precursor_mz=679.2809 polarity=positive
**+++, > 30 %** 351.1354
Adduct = [2M+Na]+
Formula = C15H24N2O4S
Instrument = Bruker timsTOF Pro 2
Collision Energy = 60 eV
Ccs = 247.4
